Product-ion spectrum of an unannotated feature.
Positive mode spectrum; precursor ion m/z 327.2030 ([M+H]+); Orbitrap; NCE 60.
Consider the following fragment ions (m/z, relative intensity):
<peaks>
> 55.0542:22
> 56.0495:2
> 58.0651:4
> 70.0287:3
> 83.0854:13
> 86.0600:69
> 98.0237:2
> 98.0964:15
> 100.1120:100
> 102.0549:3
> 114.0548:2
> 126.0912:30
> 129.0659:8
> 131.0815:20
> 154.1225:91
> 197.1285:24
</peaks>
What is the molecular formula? C15H26N4O4
What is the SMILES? C1CCCN(C(=O)CCNC(=O)N2CCOC(C(N)=O)C2)CC1
